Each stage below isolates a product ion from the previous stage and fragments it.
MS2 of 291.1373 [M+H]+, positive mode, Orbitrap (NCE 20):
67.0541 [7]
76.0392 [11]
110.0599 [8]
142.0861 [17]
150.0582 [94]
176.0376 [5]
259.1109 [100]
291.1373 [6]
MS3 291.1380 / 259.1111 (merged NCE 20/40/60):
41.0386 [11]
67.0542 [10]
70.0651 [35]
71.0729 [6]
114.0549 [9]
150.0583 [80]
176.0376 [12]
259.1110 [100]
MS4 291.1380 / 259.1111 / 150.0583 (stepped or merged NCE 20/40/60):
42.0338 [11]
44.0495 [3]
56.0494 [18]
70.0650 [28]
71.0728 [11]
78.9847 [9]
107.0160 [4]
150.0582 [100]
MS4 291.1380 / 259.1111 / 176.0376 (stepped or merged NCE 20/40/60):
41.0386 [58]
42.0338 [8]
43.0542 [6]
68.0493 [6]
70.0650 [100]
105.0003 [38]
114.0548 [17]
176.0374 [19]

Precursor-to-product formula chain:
C12H23N2O4S+, minus CH4O gives C11H19N2O3S+, minus C6H7NO gives C5H12NO2S+
C12H23N2O4S+, minus CH4O gives C11H19N2O3S+, minus C5H9N gives C6H10NO3S+
Q: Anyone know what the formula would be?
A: C12H22N2O4S
Q: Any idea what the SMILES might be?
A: C1CC(CNC(=O)N2CCS(=O)(=O)CC2C)(OC)C1
